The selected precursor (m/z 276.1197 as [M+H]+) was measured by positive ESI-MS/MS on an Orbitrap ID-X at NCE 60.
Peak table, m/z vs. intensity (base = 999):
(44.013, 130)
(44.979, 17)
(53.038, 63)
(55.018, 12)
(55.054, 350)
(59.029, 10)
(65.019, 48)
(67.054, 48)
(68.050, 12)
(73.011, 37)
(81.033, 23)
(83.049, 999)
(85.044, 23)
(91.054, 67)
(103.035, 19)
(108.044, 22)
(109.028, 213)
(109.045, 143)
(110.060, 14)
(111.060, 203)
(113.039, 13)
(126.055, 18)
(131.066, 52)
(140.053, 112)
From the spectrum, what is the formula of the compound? C13H16F3NO2
Output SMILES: Cc1cc(C(=O)NC2CCC(C(F)(F)F)CC2)co1
